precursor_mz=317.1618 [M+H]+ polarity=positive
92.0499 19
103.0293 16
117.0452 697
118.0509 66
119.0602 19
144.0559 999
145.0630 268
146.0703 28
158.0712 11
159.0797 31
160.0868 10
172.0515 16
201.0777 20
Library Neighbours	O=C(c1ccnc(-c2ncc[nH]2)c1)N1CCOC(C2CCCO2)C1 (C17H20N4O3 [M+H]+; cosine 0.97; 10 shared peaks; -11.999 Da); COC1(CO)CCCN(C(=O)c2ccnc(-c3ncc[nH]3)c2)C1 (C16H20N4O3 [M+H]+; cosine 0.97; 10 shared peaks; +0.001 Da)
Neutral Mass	316.1535
Candidate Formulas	C10H26Cl2N6O (0.0 ppm), C16H20N4O3 (+3.1 ppm), C14H22F2N4S (+3.8 ppm); 35 CHNOPSFCl formulas within 10 ppm
Formula	C16H20N4O3
Fragments	144.0559 C8H6N3+, 117.0452 C7H5N2+
Smiles	COCCC1COCCN1C(=O)c1ccnc(-c2ncc[nH]2)c1
Instrument	Bruker timsTOF Pro 2
Collision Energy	60 eV
Ccs	169.8
